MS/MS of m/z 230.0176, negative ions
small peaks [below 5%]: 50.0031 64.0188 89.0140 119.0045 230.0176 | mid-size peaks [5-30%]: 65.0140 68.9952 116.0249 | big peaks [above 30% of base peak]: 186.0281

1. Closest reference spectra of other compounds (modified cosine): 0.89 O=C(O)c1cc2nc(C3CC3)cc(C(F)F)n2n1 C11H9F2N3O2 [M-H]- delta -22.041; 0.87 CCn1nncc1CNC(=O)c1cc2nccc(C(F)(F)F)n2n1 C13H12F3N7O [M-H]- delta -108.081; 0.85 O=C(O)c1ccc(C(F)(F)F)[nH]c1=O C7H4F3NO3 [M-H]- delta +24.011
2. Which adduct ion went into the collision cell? [M-H]-
3. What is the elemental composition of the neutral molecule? C8H4F3N3O2
4. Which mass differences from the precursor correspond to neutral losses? CO2 (carbon dioxide) to 186.0281
5. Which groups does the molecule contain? carboxylic acid, pyrazole, pyrimidine, trifluoromethyl
6. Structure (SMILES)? O=C(O)c1cc2nccc(C(F)(F)F)n2n1
7. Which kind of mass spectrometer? Orbitrap ID-X
8. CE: merged NCE 15/20/60
